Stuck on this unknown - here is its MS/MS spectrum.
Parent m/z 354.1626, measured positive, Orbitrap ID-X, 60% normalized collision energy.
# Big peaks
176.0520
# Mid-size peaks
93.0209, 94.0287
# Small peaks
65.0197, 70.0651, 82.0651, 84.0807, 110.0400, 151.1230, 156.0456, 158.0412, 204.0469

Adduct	[M+H]+
Formula	C17H21F2N3O3
Smiles	C1CC1NC(=O)C1CCCN(C(=O)c2cccc(OCC(F)F)n2)C1
